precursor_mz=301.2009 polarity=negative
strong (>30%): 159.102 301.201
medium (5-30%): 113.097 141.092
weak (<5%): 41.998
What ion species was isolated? [M-H]-. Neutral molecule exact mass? 302.2093. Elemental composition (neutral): C16H30O5. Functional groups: carboxylic acid. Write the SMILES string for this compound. CC(C)(CCCCOCCCCC(C)(C)C(=O)O)C(=O)O. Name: Gemcabene. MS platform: Orbitrap ID-X. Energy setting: NCE 45.
